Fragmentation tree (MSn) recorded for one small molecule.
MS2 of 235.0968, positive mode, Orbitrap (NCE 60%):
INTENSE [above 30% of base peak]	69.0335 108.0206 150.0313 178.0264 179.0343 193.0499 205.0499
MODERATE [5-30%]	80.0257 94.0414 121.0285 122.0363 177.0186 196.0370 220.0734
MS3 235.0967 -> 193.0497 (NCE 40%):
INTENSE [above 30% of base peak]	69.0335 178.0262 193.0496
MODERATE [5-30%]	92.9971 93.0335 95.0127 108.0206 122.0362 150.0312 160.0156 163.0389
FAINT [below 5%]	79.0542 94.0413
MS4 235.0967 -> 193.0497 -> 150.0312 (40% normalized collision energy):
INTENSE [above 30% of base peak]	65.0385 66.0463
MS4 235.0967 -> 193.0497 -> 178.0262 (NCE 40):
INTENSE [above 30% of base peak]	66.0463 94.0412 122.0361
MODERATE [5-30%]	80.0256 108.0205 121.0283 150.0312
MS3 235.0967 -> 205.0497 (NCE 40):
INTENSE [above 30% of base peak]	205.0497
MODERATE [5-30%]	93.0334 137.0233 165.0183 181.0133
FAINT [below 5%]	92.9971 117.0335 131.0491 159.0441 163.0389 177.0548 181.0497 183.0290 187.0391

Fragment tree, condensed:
C13H15O4+ -(C3H6)-> C10H9O4+ -(C2H3O)-> C8H6O3+
C13H15O4+ -(C3H6)-> C10H9O4+ -(CH3)-> C9H6O4+
C13H15O4+ -(C2H6)-> C11H9O4+
Adduct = [M+H]+
Formula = C13H14O4
Smiles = COc1cc2c(c3c1C(=O)CC(C)O3)CCO2
Name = Antibiotic LL-D253gamma
